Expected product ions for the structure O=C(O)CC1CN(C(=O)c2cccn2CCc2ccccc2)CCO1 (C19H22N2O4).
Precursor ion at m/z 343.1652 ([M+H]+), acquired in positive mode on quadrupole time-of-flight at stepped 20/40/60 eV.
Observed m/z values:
77.0390:46[C6H5+] 79.0543:42[C6H7+] 80.0496:41[C5H6N+] 88.0398:71[C3H6NO2+] 103.0549:98[C8H7+] 105.0706:319[C8H9+] 128.0681:39 130.0502:31[C5H8NO3+] 131.0500:162 153.0707:23[C12H9+] 155.0731:20 168.0814:83[C12H10N+] 170.0970:156[C12H12N+] 180.0812:99[C13H10N+] 198.0919:999[C13H12NO+] 343.1651:99[C19H23N2O4+]
CCS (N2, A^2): 175.5
